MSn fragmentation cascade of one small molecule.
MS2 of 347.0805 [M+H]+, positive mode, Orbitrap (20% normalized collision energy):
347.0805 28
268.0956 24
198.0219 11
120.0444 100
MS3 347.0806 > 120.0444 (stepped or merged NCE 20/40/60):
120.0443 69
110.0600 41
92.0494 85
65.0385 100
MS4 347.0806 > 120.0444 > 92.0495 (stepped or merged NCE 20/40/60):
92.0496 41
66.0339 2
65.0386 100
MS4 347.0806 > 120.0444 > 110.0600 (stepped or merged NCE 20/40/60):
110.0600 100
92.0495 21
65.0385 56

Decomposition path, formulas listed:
C15H15N4O4S+ -(C8H9N3O3S)-> C7H6NO+ -(CO)-> C6H6N+
Formula: C15H14N4O4S
Smiles: n1oc2ncc(NC(=O)c3cccc(NS(C)(=O)=O)c3)cc2c1C
